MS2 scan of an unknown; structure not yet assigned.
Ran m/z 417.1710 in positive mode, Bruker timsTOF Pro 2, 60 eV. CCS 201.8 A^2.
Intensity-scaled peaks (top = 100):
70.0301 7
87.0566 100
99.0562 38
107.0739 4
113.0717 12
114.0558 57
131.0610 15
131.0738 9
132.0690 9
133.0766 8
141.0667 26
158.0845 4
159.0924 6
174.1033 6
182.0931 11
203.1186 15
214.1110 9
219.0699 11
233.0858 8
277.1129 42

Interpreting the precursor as [M+H]+ gives M = 417.1710 - 1.0073, i.e. 416.1637 Da.
formula_candidates=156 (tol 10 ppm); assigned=C19H24N6O3S; error=+1.6 ppm; rdbe=11
So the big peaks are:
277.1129 C13H17N4OS+, loss of C6H8N2O2
141.0667 C6H9N2O2+, loss of C13H16N4OS
114.0558 C5H8NO2+, loss of C14H17N5OS
99.0562 C4H7N2O+, loss of C15H18N4O2S
87.0566 C3H7N2O+, loss of C16H18N4O2S
Product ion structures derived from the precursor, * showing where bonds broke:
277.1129 *Sc1nnc(N2CCOCC2)n1-c1ccc(C)cc1
141.0667 *C(C)C(=O)N1CCNC1=O
87.0566 *N1CCNC1=O
What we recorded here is 1-(2-{[4-(4-methylphenyl)-5-(morpholin-4-yl)-4H-1,2,4-triazol-3-yl]sulfanyl}propanoyl)imidazolidin-2-one, with formula C19H24N6O3S and SMILES Cc1ccc(-n2c(SC(C)C(=O)N3CCNC3=O)nnc2N2CCOCC2)cc1.
